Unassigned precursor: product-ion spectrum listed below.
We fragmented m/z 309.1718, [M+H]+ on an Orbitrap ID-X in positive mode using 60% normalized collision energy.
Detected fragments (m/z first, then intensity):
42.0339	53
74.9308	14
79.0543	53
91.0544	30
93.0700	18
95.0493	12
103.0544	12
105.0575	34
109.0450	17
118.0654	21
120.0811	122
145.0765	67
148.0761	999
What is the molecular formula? C18H20N4O. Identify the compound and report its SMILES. CN(C)c1ccc(C(=O)NCc2nn(C)c3ccccc23)cc1. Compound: 4-(DIMETHYLAMINO)-N-[(1-METHYL-1H-INDAZOL-3-YL)METHYL]BENZAMIDE.
